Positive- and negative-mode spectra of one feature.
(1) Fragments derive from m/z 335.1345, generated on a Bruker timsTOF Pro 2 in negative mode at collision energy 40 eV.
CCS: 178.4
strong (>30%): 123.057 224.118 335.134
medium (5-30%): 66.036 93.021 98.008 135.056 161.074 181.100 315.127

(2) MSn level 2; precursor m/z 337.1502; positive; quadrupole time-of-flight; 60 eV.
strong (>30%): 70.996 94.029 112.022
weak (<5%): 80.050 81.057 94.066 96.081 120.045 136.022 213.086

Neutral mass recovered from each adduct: 336.1418 from 335.1345 as [M-H]-; 336.1429 from 337.1502 as [M+H]+.
What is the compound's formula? C16H21FN4OS
Which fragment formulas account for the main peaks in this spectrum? from the [M+H]+ precursor, 213.086 C10H14FN2S+, 112.022 C5H6NS+, 96.081 C6H10N+, 94.029 C5H4NO+
Structure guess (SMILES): [nH]1ccc(C(=O)N(C)CC2CC(F)CN2Cc2csc(C)n2)c1
